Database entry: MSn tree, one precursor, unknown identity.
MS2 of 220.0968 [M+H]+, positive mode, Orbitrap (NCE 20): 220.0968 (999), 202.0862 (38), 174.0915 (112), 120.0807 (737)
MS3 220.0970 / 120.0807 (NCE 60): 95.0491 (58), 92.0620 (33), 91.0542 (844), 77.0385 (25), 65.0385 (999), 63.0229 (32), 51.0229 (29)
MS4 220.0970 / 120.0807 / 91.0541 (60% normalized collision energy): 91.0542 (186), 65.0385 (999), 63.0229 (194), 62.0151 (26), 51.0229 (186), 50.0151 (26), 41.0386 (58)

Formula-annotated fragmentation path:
C12H14NO3+, minus C4H4O3 gives C8H10N+, minus CH3N gives C7H7+
- Neutral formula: C12H13NO3
- Molecular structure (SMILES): Cc1cccc(N2CC(C(=O)O)CC2=O)c1
